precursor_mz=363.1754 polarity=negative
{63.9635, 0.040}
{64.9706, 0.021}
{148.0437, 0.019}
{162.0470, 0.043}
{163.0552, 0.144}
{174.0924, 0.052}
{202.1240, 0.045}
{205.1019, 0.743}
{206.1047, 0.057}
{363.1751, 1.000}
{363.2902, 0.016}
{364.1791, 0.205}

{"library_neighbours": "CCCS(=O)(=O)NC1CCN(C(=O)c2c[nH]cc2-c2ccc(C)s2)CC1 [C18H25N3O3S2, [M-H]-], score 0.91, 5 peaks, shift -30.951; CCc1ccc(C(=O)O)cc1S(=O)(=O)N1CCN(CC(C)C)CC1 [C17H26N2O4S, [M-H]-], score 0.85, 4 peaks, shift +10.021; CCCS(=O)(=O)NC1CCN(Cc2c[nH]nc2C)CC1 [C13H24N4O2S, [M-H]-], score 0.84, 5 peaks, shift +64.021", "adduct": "[M-H]-", "candidate_formulas": "C13H27F3N2O6 (+1.5 ppm), C19H28N2O3S (+1.7 ppm), C17H25FN6S (-5.1 ppm), C14H26F2N6OS (-8.3 ppm); 58 CHNOPSFCl formulas within 10 ppm", "formula": "C19H28N2O3S", "smiles": "CCCS(=O)(=O)NC1CCN(C(=O)CC2CCc3ccccc32)CC1", "instrument": "Bruker timsTOF Pro 2", "collision_energy": "stepped 20/40/60 eV", "ccs": "198.9"}
